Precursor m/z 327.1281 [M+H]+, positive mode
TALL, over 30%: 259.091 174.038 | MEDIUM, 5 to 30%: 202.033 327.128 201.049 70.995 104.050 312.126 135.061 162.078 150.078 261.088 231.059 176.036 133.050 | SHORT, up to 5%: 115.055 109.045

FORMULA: C17H18N4OS
FRAGMENTS: 259.091 C14H15N2OS+, 202.033 C11H8NOS+, 174.038 C10H8NS+
GROUPS: amide, benzene ring, imidazole, thiazole
SMILES: O=C(Cc1csc(-c2ccccc2)n1)NCCCn1ccnc1
NAME: N-[3-(1H-imidazol-1-yl)propyl]-2-(2-phenyl-1,3-thiazol-4-yl)acetamide
INSTRUMENT: Bruker timsTOF Pro 2
COLLISION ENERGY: 20/40/60 eV combined
CCS: 174.9
